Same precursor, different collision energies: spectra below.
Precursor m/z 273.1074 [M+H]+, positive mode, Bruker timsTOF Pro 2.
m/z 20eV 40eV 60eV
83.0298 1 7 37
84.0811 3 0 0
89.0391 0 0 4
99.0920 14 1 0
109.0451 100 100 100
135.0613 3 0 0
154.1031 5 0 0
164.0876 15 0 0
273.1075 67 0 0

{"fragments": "109.0451 C7H6F+; 99.0920 C5H11N2+", "formula": "C12H17FN2O2S", "smiles": "CN(C)C1CN(S(=O)(=O)Cc2cccc(F)c2)C1", "name": "1-[(3-fluorophenyl)methanesulfonyl]-N,N-dimethylazetidin-3-amine"}
